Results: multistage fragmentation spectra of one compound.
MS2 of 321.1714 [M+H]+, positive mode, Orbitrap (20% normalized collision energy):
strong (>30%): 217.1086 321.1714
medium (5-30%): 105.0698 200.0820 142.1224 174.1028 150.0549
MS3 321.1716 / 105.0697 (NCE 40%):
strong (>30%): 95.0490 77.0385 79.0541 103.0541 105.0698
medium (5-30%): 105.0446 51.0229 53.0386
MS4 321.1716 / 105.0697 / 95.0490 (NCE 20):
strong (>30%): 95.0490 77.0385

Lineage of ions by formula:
C19H21N4O+, minus C11H12N4O gives C8H9+
FORMULA: C19H20N4O
SMILES: CC(NC(=O)NCc1ccccc1-n1ccnc1)c1ccccc1
